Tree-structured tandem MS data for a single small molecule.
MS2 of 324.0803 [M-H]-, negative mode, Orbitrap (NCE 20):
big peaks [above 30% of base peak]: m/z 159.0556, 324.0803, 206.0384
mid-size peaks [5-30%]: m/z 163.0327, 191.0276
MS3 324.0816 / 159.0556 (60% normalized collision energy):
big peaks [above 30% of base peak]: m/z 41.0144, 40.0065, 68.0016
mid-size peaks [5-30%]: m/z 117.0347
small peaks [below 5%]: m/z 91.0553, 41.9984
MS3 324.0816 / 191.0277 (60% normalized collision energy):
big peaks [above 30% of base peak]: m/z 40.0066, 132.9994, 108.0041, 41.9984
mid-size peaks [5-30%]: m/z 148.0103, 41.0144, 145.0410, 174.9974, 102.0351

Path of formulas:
C17H14N3O2S-, minus C8H7NO gives C9H7N2OS-
Formula	C17H15N3O2S
Smiles	c1(-c2ccccc2SC)nnc(NC(=O)Cc2ccccc2)o1
